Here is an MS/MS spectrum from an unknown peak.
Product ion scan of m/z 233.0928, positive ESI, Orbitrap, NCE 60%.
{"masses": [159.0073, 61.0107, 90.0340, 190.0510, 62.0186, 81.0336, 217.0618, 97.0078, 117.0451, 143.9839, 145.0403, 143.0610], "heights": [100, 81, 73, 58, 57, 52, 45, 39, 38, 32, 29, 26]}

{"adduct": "[M+H]+", "precursor_ion": "C12H13N2O3+", "fragments": "217.0618 C11H9N2O3+, 145.0403 C8H5N2O+, 143.0610 C9H7N2+, 117.0451 C7H5N2+", "formula": "C12H12N2O3", "rdbe": "8", "smiles": "CC(C)n1nc(C(=O)O)c2ccccc2c1=O"}
